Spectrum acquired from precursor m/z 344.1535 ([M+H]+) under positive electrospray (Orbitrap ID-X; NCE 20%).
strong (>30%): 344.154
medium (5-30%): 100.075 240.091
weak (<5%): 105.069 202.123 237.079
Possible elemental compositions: C17H21N5OS (-1.3 ppm), C18H27Cl2NO (-2.2 ppm), C16H25NO5S (+2.6 ppm), C19H22ClN3O (+3.2 ppm), C18H22N3O2P (+3.7 ppm); 22 CHNOPSFCl formulas within 5 ppm
From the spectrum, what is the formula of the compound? C17H21N5OS
Ring/double-bond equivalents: 10
In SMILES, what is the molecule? n1nc(-c2cn(C)nc2OC)n(CC)c1SCCc1ccccc1
